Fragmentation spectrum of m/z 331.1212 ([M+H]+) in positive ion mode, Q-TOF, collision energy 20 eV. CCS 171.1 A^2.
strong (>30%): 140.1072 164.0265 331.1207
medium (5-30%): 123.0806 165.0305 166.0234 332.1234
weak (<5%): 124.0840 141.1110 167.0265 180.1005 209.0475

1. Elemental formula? C18H19ClN2O2
2. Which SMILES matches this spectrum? C#CC(NC(=O)Cc1c[nH]c2cccc(Cl)c12)C1CCOCC1
